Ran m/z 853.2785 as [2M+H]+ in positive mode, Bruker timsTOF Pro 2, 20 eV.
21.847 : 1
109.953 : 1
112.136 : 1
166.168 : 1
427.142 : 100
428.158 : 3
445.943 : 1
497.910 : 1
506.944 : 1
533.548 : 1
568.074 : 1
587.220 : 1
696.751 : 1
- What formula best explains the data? C21H22N4O4S
- Parent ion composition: C42H45N8O8S2+
- DBE: 13
- Give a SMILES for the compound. CS(=O)(=O)N1CCCN(C(=O)c2ccc(-n3cnc4ccccc4c3=O)cc2)CC1
